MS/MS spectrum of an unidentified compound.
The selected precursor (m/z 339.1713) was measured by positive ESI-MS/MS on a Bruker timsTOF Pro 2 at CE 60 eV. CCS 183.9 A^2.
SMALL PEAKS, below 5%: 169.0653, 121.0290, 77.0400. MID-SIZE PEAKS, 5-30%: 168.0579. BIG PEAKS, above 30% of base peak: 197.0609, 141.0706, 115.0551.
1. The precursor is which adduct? [M+H]+
2. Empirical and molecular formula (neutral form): C20H22N2O3
3. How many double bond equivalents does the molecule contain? 11
4. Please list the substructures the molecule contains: amide; benzene ring
5. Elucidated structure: CC(=O)N1CCCN(C(=O)c2ccc(Oc3ccccc3)cc2)CC1
